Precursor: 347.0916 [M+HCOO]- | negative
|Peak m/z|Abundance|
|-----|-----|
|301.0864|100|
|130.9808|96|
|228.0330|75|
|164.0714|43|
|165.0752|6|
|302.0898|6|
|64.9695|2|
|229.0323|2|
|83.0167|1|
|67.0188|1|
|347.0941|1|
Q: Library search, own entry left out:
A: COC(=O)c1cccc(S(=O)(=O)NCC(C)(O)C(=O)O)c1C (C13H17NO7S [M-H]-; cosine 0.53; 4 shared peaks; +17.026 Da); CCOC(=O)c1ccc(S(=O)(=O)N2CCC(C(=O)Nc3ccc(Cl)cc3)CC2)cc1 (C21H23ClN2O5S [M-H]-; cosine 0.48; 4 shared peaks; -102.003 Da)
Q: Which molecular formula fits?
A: C12H18N2O5S
Q: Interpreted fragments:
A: 301.0864 C12H17N2O5S-; 228.0330 C9H10NO4S-; 130.9808 C4H3O3S-
Q: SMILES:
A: CNC(=O)CC1(O)CCCN(S(=O)(=O)c2ccco2)C1
Q: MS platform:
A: Bruker timsTOF Pro 2
Q: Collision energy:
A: 20 eV
Q: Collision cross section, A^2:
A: 171.2
